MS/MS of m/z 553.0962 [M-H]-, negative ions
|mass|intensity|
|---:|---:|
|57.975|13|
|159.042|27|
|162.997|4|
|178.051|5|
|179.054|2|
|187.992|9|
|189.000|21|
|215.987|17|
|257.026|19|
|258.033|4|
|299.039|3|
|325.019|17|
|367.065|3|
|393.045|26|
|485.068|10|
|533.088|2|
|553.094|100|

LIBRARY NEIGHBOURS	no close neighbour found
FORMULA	C27H18F4N4O3S
RDBE	19
GROUPS	amide, nitrile, benzene ring, thiazole, trifluoromethyl, aryl fluoride
SMILES	N#Cc1c(Oc2ccc(F)c(NC(=O)Cc3cccc(C(F)(F)F)c3)c2)ccc2nc(NC(=O)C3CC3)sc12
INSTRUMENT	Orbitrap ID-X
COLLISION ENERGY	stepped or merged NCE 20/45/60
